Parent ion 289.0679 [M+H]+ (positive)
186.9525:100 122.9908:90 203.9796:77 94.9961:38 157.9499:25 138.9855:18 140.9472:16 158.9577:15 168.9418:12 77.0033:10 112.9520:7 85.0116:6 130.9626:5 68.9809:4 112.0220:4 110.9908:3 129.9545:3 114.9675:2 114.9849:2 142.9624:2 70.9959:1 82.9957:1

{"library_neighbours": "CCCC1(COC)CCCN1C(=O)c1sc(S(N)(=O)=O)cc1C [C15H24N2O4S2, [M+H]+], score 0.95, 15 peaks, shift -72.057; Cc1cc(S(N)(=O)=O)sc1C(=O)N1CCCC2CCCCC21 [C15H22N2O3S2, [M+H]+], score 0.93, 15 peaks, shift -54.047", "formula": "C11H16N2O3S2", "smiles": "CCN(C(=O)c1sc(S(N)(=O)=O)cc1C)C1CC1", "instrument": "Bruker timsTOF Pro 2", "collision_energy": "40 eV", "ccs": "162.7"}
